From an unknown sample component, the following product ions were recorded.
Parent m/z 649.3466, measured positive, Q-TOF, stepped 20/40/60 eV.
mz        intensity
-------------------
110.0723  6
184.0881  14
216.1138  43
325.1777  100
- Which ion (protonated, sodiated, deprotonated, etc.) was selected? [2M+H]+
- Formula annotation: C17H20N6O
- Molecular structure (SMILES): COC1CC(c2nnc3n2CCC3)N(c2ccc(C)c(C#N)n2)C1
